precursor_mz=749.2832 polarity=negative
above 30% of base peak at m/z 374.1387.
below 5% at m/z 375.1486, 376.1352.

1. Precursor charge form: [2M-H]-
2. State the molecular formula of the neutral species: C18H22ClN5O2
3. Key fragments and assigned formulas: 374.1387 C18H21ClN5O2-
4. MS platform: Bruker timsTOF Pro 2
5. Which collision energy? 20 eV
6. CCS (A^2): 266.9
